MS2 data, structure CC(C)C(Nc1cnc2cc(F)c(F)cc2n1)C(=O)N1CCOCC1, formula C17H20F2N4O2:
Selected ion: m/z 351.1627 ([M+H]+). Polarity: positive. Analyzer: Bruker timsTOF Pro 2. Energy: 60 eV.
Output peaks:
165.026 999
182.053 924
194.056 551
181.051 522
154.034 454
195.071 384
236.100 343
206.053 336
167.041 319
155.041 312
88.075 223
168.049 200
204.049 150
180.048 132
220.070 131
128.031 97
219.074 92
138.015 83
209.087 81
175.067 76
